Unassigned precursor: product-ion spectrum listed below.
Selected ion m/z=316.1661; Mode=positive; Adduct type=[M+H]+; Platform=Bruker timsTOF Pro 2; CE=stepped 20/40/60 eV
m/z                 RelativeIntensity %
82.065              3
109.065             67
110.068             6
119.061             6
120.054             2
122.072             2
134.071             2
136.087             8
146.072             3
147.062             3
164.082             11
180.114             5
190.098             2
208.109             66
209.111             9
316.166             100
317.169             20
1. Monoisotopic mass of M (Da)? 315.1583
2. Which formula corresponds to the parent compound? C17H21N3O3
3. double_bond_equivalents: 9
4. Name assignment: 2-(5-{[(2,5-dimethylfuran-3-yl)methyl]amino}-3-(2-methylfuran-3-yl)-1H-pyrazol-1-yl)ethan-1-ol
5. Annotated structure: Cc1cc(CNc2cc(-c3ccoc3C)nn2CCO)c(C)o1
